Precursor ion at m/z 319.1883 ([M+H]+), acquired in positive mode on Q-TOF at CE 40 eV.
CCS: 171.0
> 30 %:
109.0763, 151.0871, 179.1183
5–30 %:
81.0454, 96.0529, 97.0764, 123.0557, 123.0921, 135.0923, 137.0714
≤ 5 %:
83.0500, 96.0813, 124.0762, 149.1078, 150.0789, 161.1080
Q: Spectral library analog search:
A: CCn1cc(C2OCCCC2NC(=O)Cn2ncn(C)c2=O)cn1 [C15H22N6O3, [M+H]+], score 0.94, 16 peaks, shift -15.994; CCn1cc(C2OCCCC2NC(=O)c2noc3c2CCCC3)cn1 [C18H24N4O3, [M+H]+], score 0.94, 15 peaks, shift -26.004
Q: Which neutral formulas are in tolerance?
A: C17H25F3O2 (+1.1 ppm), C15H22N6O2 (+1.9 ppm), C13H27N4O3P (-3.3 ppm); 24 CHNOPSFCl formulas within 10 ppm
Q: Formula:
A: C15H22N6O2
Q: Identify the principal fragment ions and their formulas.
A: 179.1183 C10H15N2O+; 151.0871 C8H11N2O+; 109.0763 C6H9N2+
Q: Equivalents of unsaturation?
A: 8
Q: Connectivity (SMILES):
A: CCn1cc(C2OCCCC2NC(=O)C(C)n2cncn2)cn1
